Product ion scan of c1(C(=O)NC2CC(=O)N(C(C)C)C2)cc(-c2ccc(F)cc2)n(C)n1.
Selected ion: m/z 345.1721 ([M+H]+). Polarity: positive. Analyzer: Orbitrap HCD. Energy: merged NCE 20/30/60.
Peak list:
pk 56.0492 4
pk 84.0440 70
pk 126.0911 100
pk 134.0398 10
pk 203.0616 7
pk 220.0882 15
pk 221.0722 24
pk 345.1718 5
